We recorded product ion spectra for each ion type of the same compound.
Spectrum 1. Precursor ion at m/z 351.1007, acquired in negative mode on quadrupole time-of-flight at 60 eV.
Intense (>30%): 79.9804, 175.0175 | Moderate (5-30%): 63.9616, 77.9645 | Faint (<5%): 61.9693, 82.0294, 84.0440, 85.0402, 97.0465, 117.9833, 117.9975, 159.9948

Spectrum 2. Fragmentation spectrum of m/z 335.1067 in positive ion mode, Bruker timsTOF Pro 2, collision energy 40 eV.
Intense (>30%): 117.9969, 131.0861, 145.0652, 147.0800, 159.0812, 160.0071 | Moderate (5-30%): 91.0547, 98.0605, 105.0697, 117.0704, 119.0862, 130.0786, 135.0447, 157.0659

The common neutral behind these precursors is 352.1080 from 351.1007 as [M-H]-, 352.1100 from 335.1067 as [M+H-H2O]+.
Q: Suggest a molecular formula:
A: C16H20N2O5S
Q: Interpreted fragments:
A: from the [M+H-H2O]+ precursor, 160.0071 C5H6NO3S+, 159.0812 C11H11O+, 145.0652 C10H9O+, 131.0861 C10H11+, 117.9969 C3H4NO2S+
Q: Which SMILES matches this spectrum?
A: Cc1ccc(CC(CNS(=O)(=O)c2c(C)noc2C)C(=O)O)cc1
Q: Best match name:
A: 3-(3,5-dimethyl-1,2-oxazole-4-sulfonamido)-2-[(4-methylphenyl)methyl]propanoic acid
